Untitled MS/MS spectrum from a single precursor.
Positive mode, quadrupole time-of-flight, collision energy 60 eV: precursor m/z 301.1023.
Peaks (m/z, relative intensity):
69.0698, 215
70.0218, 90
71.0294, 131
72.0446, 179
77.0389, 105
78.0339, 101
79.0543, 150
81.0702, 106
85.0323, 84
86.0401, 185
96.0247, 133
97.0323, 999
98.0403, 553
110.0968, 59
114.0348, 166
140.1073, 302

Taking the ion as [M+H]+, the neutral mass is 301.1023 - 1.0073 = 300.0950 Da.
47 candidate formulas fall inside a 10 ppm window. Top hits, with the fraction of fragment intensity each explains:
C13H15ClF2N4 -1.0 ppm, 100%
C11H11F3N6O +1.3 ppm, 100%
C13H17FN2O3S +2.1 ppm, 100%
C11H14F2N6S -6.2 ppm, 100%
Fragment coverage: C13H17FN2O3S equals C13H15ClF2N4. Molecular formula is C13H17FN2O3S (+2.1 ppm, RDBE 6).
Assigned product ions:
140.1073 C8H14NO+, loss of C5H4FNO2S
110.0968 C7H12N+, loss of C6H6FNO3S
98.0403 C5H5FN+, loss of C8H13NO3S
96.0247 C5H3FN+, loss of C8H15NO3S
81.0702 C6H9+, loss of C7H9FN2O3S
79.0543 C6H7+, loss of C7H11FN2O3S
78.0339 C5H4N+, loss of C8H14FNO3S
77.0389 C6H5+, loss of C7H13FN2O3S
69.0698 C5H9+, loss of C8H9FN2O3S
Fragment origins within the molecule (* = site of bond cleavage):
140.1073 *N1CCOC2CCCCC21
98.0403 *c1cncc(F)c1
96.0247 *c1cncc(F)c1
81.0702 *C1CCCCC1*
Confirmed: O=S(=O)(c1cncc(F)c1)N1CCOC2CCCCC21 (C13H17FN2O3S).
